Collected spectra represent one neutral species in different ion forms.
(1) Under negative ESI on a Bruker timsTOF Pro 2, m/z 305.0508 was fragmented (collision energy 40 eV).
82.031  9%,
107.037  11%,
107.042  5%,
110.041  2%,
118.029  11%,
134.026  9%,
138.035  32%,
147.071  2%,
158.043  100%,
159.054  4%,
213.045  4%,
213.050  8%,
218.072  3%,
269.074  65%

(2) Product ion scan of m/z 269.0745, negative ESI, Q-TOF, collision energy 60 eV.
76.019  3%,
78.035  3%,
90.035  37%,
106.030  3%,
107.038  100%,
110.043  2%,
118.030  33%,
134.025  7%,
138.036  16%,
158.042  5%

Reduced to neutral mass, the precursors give 270.0814 from 305.0508 as [M+Cl]-; 270.0818 from 269.0745 as [M-H]-.
{"formula": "C12H12F2N2O3", "fragments": "from the [M-H]- precursor, 138.036 C7H5FNO-; 134.025 C7H4NO2-; 118.030 C7H4NO-; 107.038 C6H5NO-; 90.035 C6H4N-", "smiles": "O=C1CCC(C(=O)Nc2ccc(OC(F)F)cc2)N1"}
